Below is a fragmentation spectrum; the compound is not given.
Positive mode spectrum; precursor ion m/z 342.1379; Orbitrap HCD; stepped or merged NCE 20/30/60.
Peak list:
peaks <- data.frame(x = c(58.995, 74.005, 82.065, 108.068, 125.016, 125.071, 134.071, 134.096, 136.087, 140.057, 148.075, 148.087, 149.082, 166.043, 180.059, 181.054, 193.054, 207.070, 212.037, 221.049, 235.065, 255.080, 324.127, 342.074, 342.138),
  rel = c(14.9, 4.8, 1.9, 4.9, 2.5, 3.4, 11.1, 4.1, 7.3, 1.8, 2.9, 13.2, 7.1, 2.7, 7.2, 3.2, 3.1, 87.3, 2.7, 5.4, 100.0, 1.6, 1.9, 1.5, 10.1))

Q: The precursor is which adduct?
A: [M+H]+
Q: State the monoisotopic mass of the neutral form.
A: 341.1310
Q: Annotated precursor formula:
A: C17H20N5OS+
Q: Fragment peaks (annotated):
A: 235.065 C10H11N4OS+; 221.049 C9H9N4OS+; 207.070 C9H11N4S+; 149.082 C7H9N4+; 58.995 C2H3S+
Q: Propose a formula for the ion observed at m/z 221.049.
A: C9H9N4OS+
Q: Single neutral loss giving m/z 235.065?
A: C7H9N
Q: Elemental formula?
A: C17H19N5OS
Q: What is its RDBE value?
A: 11
Q: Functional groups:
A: amide; thioether; benzene ring; pyrimidine
Q: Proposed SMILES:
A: O=C(Nc1ccc(C)cc1)C(C)Sc1nc2nc(C)cc(C)n2n1
